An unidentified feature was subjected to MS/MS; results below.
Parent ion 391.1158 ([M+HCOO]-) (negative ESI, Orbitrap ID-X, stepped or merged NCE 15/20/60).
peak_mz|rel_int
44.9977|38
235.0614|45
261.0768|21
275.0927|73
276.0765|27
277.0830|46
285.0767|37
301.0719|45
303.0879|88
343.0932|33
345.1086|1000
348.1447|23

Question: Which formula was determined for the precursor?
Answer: C19H15N6O4-
Question: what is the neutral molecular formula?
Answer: C18H14N6O2
Question: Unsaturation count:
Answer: 15
Question: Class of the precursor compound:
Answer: Pteridines and derivatives
Question: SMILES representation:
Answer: Nc1nc(N)c2nc(-c3cccc(O)c3)c(-c3cccc(O)c3)nc2n1
